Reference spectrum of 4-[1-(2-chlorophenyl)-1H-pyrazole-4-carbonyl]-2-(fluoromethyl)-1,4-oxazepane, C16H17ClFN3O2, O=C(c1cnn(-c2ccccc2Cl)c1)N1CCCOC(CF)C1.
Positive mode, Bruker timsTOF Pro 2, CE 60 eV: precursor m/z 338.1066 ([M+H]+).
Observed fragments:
strong (> 30 %):
111.0005, 138.0113, 142.0531, 150.0114, 205.0173
medium (5–30 %):
114.0348, 123.0003, 141.0456, 163.0069, 170.0481, 177.0219, 178.0063
